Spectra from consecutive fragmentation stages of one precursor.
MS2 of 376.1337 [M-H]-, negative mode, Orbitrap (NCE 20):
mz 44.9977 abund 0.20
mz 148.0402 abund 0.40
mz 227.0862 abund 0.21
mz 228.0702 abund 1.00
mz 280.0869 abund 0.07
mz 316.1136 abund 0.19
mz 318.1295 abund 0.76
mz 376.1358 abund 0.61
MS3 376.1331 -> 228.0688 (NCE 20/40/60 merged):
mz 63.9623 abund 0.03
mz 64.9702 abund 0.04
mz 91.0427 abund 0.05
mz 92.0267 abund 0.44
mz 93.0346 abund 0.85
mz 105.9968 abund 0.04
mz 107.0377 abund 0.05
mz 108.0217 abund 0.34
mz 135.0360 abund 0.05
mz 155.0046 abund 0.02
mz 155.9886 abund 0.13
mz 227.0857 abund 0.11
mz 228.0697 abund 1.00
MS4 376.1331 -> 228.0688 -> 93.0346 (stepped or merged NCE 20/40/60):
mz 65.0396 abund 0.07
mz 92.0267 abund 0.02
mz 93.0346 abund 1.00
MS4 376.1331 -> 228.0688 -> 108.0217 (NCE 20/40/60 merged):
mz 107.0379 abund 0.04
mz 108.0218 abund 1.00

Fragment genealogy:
C18H22N3O4S- -(C8H8N2O)-> C10H14NO3S- -(C4H9NO2S)-> C6H5O-
Question: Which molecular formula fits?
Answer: C18H23N3O4S
Question: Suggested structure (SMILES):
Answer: CCC(C)NS(=O)(=O)c1ccc(OCC(=O)NCc2ccncc2)cc1
